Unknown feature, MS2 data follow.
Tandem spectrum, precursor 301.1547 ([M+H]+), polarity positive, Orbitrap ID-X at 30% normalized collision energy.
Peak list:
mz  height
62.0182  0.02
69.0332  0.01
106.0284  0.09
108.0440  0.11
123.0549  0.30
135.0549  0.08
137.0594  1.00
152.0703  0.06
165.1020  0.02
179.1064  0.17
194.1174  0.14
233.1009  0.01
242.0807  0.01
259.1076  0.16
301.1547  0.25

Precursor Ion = C17H21N2O3+
Formula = C17H20N2O3
Groups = amide, methoxy, benzene ring, pyridine
Smiles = CCCOc1ccc(CNC(=O)c2cccnc2)cc1OC
